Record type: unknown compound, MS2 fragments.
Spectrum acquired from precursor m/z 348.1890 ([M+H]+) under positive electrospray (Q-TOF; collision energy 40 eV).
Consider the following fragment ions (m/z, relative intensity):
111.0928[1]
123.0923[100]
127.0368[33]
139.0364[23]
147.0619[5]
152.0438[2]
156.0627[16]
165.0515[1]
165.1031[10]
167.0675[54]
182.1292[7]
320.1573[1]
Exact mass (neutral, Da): 347.1809. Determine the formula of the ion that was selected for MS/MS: C19H24F2N3O+. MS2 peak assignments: 167.0675 C10H9F2+, 139.0364 C8H5F2+, 127.0368 C7H5F2+. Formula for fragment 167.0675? C10H9F2+. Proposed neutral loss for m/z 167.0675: C9H15N3O. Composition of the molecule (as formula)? C19H23F2N3O. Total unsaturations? 9. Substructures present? amide; benzene ring; pyrazole; aryl fluoride. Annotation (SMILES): Cc1nn(C)c(C)c1CCC(=O)NC1(c2ccc(F)cc2F)CCC1.
